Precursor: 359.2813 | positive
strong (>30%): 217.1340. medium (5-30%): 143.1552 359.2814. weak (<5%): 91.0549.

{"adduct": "[M+H]+", "formula": "C21H34N4O", "smiles": "CC1CC(N(C)C(=O)NCC2CCCN2Cc2ccccc2)CCN1C", "instrument": "Bruker timsTOF Pro 2", "collision_energy": "20 eV", "ccs": "193.3"}
